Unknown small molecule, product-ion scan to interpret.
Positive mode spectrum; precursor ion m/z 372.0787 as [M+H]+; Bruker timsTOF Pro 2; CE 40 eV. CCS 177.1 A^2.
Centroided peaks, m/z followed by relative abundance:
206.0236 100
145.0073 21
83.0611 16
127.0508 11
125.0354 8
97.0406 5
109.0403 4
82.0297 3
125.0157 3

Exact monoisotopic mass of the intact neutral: 371.0707. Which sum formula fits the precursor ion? C15H19ClN3O4S+. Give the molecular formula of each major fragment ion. 145.0073 C4H5N2O2S+, 127.0508 C5H7N2O2+, 125.0354 C5H5N2O2+, 109.0403 C5H5N2O+, 97.0406 C4H5N2O+, 83.0611 C4H7N2+. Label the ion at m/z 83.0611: C4H7N2+. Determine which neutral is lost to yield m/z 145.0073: C11H14ClNO2. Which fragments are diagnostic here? 125.0157 = chlorobenzyl. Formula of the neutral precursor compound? C15H18ClN3O4S. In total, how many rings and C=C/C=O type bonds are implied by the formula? 8. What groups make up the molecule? carboxylic acid; sulfonamide; benzene ring; pyrazole; aryl chloride. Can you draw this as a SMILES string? Cn1ncc(C(=O)O)c1S(=O)(=O)NC(C)(C)Cc1ccccc1Cl.
